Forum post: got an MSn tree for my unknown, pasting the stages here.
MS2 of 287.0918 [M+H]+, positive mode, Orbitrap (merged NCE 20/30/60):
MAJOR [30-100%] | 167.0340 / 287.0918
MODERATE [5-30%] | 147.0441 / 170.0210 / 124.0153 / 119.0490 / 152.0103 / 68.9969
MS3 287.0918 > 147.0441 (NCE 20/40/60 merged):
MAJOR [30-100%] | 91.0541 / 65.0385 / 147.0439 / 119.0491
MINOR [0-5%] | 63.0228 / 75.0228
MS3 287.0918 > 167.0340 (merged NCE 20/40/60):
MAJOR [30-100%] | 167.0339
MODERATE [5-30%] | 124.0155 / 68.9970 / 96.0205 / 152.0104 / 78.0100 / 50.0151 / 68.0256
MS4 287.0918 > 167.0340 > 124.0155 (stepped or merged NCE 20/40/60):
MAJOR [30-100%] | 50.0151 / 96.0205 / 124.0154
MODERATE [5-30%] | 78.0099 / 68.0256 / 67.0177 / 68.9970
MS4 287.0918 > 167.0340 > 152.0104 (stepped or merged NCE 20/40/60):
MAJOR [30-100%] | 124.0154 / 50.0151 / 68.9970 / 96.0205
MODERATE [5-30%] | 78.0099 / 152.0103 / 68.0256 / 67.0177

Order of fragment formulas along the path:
C16H15O5+ -(C7H8O3)-> C9H7O2+
C16H15O5+ -(C8H8O)-> C8H7O4+ -(C2H3O)-> C6H4O3+
C16H15O5+ -(C8H8O)-> C8H7O4+ -(CH3)-> C7H4O4+
Q: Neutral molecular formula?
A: C16H14O5
Q: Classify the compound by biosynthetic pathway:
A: Shikimates and Phenylpropanoids; Flavonoids; Chalcones
Q: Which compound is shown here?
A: Helichrysetin
Q: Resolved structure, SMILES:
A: COc1cc(O)cc(O)c1C(=O)C=Cc1ccc(O)cc1
Q: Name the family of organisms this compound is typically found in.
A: Zingiberaceae
